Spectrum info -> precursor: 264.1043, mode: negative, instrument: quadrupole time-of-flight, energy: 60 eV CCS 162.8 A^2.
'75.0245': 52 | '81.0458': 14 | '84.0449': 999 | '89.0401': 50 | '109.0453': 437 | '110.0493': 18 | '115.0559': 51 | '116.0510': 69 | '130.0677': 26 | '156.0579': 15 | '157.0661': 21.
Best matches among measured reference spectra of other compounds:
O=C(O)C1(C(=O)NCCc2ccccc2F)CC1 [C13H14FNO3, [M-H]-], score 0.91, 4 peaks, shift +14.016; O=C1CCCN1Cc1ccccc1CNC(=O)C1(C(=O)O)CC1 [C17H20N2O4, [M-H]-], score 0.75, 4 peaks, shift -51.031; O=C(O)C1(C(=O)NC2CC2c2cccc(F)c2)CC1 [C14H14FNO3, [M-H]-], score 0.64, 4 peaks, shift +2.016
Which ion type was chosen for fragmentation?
[M-H]-
Possible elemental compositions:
C14H16FNO3 (+0.6 ppm), C11H21Cl2N3 (+1.2 ppm), C7H16FN7OS (-2.0 ppm), C9H17ClFN5O (+3.8 ppm), C17H15NO2 (+4.9 ppm); 17 CHNOPSFCl formulas within 10 ppm
Provide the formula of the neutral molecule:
C14H16FNO3
SMILES:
CC(Cc1ccccc1F)NC(=O)C1(C(=O)O)CC1
